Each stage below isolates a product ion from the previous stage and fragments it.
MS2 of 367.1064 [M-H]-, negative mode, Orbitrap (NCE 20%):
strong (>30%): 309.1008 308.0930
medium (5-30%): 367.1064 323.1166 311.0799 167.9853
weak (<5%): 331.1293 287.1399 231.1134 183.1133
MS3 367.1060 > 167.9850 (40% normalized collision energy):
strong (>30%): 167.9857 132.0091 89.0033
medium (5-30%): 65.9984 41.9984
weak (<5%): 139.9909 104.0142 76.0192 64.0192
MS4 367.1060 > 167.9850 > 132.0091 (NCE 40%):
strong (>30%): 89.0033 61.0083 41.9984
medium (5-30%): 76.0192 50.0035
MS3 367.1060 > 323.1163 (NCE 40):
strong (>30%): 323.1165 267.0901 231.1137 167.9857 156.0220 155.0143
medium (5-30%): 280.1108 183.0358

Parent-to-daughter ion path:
C17H20ClN2O5- -(C10H17NO3)-> C7H3ClNO2- -(ClH)-> C7H2NO2-
C17H20ClN2O5- -(CO2)-> C16H20ClN2O3-
1. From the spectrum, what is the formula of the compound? C17H21ClN2O5
2. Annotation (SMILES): CCC(=O)N1CCCCC1C(=O)Nc1ccc(OCC(=O)O)c(Cl)c1
3. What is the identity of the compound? 2-[2-chloro-4-(1-propanoylpiperidine-2-amido)phenoxy]acetic acid
